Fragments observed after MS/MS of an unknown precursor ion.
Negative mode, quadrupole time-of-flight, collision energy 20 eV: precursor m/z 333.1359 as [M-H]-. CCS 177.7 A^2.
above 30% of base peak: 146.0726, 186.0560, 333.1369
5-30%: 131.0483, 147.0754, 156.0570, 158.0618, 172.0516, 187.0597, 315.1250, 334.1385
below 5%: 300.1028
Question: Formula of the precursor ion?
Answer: C19H17N4O2-
Question: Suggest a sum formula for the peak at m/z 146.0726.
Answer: C8H8N3-
Question: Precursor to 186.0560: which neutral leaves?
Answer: C8H9N3
Question: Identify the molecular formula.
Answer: C19H18N4O2
Question: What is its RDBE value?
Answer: 13
Question: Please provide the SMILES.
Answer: COc1ccc2[nH]cc(CC(=O)Nc3cc(C#N)ccc3NC)c2c1
